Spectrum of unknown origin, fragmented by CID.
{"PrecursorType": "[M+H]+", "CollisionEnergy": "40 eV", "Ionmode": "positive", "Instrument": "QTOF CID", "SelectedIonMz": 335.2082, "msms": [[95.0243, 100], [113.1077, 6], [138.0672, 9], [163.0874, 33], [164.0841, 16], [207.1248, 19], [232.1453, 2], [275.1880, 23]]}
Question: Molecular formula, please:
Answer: C17H26N4O3
Question: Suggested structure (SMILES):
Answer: CC(CC(=O)O)N1CCN(C(=O)c2ccnn2C2CCCC2)CC1
Question: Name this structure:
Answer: 3-[4-(1-cyclopentyl-1H-pyrazole-5-carbonyl)piperazin-1-yl]butanoic acid
